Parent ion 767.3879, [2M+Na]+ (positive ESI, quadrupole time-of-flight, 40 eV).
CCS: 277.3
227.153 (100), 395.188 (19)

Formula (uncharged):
C20H28N4OS
Assign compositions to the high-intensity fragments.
395.188 C20H28N4NaOS+
